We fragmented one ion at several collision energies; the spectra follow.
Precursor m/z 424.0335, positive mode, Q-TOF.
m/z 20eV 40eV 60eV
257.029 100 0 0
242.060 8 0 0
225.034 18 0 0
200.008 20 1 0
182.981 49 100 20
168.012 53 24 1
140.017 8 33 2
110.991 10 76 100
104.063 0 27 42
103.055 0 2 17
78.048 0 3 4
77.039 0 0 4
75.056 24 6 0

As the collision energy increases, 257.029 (C10H14BrN2O+) gives way to 110.991 (C5H3OS+) as the dominant ion.
Precursor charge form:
[M+H]+
Formula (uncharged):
C17H18BrN3O3S
Molecular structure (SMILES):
CC(NC(=O)CNC(=O)CNC(=O)c1cccs1)c1ccccc1Br
